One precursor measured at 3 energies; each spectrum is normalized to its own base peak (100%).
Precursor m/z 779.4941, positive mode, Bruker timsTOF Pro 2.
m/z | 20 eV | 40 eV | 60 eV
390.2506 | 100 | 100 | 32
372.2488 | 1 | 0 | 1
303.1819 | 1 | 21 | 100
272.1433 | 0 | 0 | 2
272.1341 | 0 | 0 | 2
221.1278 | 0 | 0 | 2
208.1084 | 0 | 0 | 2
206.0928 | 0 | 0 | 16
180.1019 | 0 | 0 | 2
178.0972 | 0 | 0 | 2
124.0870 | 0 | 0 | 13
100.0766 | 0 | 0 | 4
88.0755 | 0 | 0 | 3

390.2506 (C20H32N5O3+) is most intense at low collision energy but is overtaken by 303.1819 (C16H23N4O2+) at high collision energy.
Adduct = [2M+H]+
Fragments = 390.2506 C20H32N5O3+; 303.1819 C16H23N4O2+; 206.0928 C10H12N3O2+; 124.0870 C6H10N3+
Formula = C20H31N5O3
Smiles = CN1C(=O)CC(C(=O)N2CCC(C)(N3CCOCC3)CC2)C1c1nccn1C
